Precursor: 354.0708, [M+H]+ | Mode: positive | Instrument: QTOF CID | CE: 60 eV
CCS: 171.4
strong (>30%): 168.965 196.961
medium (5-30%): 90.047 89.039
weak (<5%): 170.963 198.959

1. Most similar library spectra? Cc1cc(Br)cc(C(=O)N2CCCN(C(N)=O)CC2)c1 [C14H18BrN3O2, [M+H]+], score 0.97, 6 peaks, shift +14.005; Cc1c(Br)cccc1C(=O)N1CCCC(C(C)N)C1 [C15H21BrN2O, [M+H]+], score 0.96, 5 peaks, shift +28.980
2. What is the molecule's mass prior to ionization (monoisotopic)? 353.0627
3. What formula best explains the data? C16H20BrNO3
4. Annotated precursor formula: C16H21BrNO3+
5. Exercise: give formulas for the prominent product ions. 196.961 C8H6BrO+; 168.965 C7H6Br+; 90.047 C7H6+
6. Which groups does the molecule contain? carboxylic acid, amide, benzene ring, piperidine, aryl bromide
7. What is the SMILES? Cc1cc(Br)ccc1C(=O)N1CCCC(CCC(=O)O)C1
